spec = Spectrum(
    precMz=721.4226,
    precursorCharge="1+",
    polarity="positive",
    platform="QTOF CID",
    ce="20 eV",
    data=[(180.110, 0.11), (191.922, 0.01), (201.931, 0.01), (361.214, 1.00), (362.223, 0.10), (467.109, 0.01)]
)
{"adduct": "[2M+H]+", "formula": "C18H25FN6O"}
